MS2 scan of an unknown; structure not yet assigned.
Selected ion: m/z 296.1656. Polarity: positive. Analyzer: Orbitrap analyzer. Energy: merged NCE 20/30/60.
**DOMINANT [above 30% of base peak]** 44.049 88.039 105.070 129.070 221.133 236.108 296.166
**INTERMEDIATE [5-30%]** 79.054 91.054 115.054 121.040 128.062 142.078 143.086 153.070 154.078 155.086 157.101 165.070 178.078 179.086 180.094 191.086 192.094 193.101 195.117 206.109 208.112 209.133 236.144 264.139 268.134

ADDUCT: [M+H-H2O]+
FORMULA: C19H23NO3
CLASS: Organoheterocyclic compounds / Indoles and derivatives
NAME: Mavoglurant
SMILES: COC(=O)N1CCC2C1CCCC2(O)C#Cc1cccc(C)c1
